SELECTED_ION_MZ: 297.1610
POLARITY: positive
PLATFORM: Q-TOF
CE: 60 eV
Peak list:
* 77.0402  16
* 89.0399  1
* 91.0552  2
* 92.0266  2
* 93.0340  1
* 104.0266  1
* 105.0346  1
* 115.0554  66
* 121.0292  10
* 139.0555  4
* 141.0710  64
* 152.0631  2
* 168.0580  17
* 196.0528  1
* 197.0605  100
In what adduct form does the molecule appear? [M+H]+
Write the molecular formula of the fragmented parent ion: C18H21N2O2+
Product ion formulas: 197.0605 C13H9O2+; 168.0580 C12H8O+; 141.0710 C11H9+; 121.0292 C7H5O2+; 77.0402 C6H5+
What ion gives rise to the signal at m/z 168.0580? C12H8O+
Which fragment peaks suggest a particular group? 77.0402 = phenyl
What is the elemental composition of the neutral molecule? C18H20N2O2
Count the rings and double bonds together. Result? 10
Can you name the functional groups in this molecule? amide; primary amine; benzene ring; piperidine
Which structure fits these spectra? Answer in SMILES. NC1CCCN(C(=O)c2ccccc2Oc2ccccc2)C1
